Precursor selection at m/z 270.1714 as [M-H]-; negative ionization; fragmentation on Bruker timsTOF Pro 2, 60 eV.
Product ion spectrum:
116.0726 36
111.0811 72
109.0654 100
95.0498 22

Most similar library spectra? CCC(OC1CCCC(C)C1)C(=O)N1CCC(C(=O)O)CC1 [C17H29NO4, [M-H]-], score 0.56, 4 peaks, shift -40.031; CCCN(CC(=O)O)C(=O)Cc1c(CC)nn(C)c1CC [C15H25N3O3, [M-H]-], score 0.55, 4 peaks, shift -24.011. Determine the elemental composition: C14H25NO4. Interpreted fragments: 116.0726 C5H10NO2-, 111.0811 C7H11O-, 109.0654 C7H9O-, 95.0498 C6H7O-. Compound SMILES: CC1CCCC(OCC(=O)NC(C(=O)O)C(C)C)C1.
